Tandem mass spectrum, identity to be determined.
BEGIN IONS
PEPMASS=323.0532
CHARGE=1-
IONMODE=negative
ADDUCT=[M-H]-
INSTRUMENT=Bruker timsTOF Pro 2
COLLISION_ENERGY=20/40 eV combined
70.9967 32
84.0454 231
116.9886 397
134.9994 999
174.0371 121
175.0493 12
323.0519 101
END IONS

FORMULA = C14H16N2O3S2
GROUPS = amide; sulfone; benzene ring; thiazole
SMILES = c1(-c2nc(C)c(CS(=O)(=O)C(C)C(N)=O)s2)ccccc1
